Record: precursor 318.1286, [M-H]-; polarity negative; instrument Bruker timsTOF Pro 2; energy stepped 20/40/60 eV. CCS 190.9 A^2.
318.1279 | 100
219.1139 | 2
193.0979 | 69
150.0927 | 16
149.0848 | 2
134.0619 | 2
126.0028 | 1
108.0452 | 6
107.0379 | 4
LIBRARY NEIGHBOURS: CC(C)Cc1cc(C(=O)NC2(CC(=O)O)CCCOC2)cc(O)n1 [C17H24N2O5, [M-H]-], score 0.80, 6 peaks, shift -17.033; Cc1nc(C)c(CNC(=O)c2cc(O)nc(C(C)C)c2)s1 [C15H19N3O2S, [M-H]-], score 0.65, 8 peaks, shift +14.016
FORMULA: C16H21N3O2S
SMILES: Cc1ncc(C(C)NC(=O)c2cc(O)nc(CC(C)C)c2)s1
